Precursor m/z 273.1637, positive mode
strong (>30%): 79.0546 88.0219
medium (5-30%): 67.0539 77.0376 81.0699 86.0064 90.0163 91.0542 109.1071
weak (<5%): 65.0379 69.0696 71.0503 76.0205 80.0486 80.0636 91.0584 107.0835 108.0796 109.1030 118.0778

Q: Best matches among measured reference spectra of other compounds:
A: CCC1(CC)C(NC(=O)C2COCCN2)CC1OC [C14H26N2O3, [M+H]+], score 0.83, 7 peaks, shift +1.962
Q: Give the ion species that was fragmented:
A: [M+H]+
Q: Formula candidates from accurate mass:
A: C13H24N2O2S (+2.1 ppm), C8H19F3N6O (-3.0 ppm), C10H23ClF2N4 (-5.5 ppm), C10H22F2N2O4 (+6.1 ppm), C15H25ClO2 (+7.8 ppm); 11 CHNOPSFCl formulas within 10 ppm
Q: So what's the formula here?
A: C13H24N2O2S
Q: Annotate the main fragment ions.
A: 88.0219 C3H6NS+; 81.0699 C6H9+; 79.0546 C6H7+
Q: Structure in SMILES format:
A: CCC1(CC)C(NC(=O)C2CSCN2)CC1OC
Q: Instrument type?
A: Bruker timsTOF Pro 2
Q: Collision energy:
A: 60 eV
Q: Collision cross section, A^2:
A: 163.2
